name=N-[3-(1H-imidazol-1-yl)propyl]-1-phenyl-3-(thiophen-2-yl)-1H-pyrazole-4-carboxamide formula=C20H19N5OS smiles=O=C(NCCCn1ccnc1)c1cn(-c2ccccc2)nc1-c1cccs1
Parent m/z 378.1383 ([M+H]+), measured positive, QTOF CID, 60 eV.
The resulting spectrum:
- 255.0411 | 6
- 253.0436 | 100
- 252.0587 | 5
- 225.0483 | 6
- 224.0406 | 3
- 197.0427 | 23
- 193.0758 | 2
- 192.0690 | 3
- 150.0015 | 17
- 122.0064 | 11
- 116.0500 | 6
- 104.0498 | 32
- 77.0386 | 17
Ion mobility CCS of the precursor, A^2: 195.6
